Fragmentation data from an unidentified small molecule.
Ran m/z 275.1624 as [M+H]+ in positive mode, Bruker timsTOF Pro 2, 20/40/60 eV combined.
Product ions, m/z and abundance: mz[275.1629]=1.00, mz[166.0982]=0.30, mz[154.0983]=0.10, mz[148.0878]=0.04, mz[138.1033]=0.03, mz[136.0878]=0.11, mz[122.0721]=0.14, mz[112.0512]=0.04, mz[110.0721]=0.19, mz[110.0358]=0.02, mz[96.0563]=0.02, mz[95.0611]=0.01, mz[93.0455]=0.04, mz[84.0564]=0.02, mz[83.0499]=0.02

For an [M+H]+ ion, the uncharged species has mass 275.1624 - 1.0073 = 274.1551 Da.
Mass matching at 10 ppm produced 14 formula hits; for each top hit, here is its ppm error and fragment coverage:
C10H19FN6O2 -0.8 ppm, 100%
C11H23N4O2P -2.7 ppm, 100%
C13H18N6O +3.3 ppm, 100%
C17H22O3 -6.5 ppm, 95%
C10H22N6OS -9.0 ppm, 96%
Tied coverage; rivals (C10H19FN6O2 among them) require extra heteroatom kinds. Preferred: C13H18N6O, +3.3 ppm, RDBE 8.
Diagnostic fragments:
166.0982 C8H12N3O+, loss of C5H7N3
154.0983 C7H12N3O+, loss of C6H7N3
148.0878 C8H10N3+, loss of C5H9N3O
136.0878 C7H10N3+, loss of C6H9N3O
122.0721 C6H8N3+, loss of C7H11N3O
112.0512 C4H6N3O+, loss of C9H13N3
110.0721 C5H8N3+, loss of C8H11N3O
93.0455 C5H5N2+, loss of C8H14N4O
Structural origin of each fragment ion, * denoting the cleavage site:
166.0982 *CC1CCOC1c1nnc(C)[nH]1
154.0983 *C1CCOC1c1nnc(C)[nH]1
148.0878 *CC(*)CNc1ccnc(C)n1
136.0878 *C(*)CNc1ccnc(C)n1
Annotated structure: 2-methyl-N-{[(2S,3S)-2-(5-methyl-4H-1,2,4-triazol-3-yl)oxolan-3-yl]methyl}pyrimidin-4-amine (C13H18N6O), Cc1nccc(NCC2CCOC2c2nnc(C)[nH]2)n1
